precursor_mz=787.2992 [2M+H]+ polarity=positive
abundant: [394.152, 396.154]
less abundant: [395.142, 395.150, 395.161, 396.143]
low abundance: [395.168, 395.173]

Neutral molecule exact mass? 393.1455
Elemental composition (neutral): C19H24ClN3O4
Which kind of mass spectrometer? Bruker timsTOF Pro 2
Energy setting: 20 eV
Collision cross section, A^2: 249.6
